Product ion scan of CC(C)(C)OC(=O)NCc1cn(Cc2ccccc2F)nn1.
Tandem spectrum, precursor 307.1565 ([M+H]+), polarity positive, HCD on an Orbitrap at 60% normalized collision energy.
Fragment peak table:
Strong (30-100%): [109.045]
Medium (5-30%): [162.071 / 161.063 / 122.040 / 115.054]
Weak (0-5%): [135.060 / 133.045]
